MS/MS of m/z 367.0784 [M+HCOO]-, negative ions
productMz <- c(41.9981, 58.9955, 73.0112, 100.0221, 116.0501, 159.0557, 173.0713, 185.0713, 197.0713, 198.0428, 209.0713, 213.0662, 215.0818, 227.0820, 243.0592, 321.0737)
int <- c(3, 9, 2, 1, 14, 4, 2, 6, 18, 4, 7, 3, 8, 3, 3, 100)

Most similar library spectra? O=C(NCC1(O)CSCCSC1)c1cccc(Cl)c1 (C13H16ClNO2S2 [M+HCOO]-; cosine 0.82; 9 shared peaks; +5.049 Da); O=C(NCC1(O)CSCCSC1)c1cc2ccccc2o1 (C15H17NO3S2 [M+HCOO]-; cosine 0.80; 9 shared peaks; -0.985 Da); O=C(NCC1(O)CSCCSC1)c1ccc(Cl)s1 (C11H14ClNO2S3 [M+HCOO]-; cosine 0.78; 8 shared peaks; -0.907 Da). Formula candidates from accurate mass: C14H14N2O7 (+0.3 ppm), C15H18N2O2S2 (-2.4 ppm), C7H11F5N6O3 (-3.4 ppm), C13H9F3N6O (+3.7 ppm), C12H19O8P (-4.8 ppm); 43 CHNOPSFCl formulas within 5 ppm. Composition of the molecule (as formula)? C15H18N2O2S2. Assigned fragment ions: 321.0737 C15H17N2O2S2-, 215.0818 C12H11N2O2-, 209.0713 C13H9N2O-, 197.0713 C12H9N2O-, 185.0713 C11H9N2O-, 159.0557 C9H7N2O-, 116.0501 C8H6N-, 58.9955 C2H3S-. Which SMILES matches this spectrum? N(CC1(O)CSCCSC1)C(=O)c1cc2ccccc2[nH]1. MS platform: Orbitrap ID-X. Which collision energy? NCE 15/20/60 merged.
